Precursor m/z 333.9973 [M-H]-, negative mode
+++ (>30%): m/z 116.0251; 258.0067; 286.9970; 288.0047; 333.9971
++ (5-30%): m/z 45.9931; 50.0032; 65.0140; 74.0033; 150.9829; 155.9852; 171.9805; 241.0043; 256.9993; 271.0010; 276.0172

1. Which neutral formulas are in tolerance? C10H10NO10P (+1.0 ppm), C9H12ClF2NO6S (+1.1 ppm), C8H11ClFNO10 (-2.9 ppm), C12H6ClN5O5 (-3.5 ppm), C18H4ClF2N3 (-4.8 ppm); 45 CHNOPSFCl formulas within 5 ppm
2. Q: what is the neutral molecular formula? C12H6ClN5O5
3. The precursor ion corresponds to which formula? C12H5ClN5O5-
4. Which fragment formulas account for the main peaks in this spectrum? 288.0047 C12H5ClN4O3-; 286.9970 C12H4ClN4O3-; 258.0067 C12H5ClN3O2-
5. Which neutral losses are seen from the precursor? NO2 (a nitro radical) to 288.0047
6. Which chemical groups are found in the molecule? aniline nitrogen, nitro, benzene ring, aryl chloride
7. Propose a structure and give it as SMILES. O=[N+]([O-])c1cc(Nc2ccc3nonc3c2[N+](=O)[O-])ccc1Cl
8. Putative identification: HIF-2alpha-IN-3
9. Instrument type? Orbitrap ID-X
10. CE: NCE 20/30/60 merged
